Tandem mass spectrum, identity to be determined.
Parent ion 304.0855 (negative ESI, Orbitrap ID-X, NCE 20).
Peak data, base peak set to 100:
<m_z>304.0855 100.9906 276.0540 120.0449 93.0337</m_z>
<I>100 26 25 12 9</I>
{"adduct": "[M-H]-", "neutral_losses": "C2H4 (ethylene) to 276.0540", "formula": "C15H16ClN3O2", "groups": "amide, benzene ring, pyrazole, aryl chloride", "smiles": "CC(C(=O)NC1CCOc2ccccc21)n1cc(Cl)cn1"}
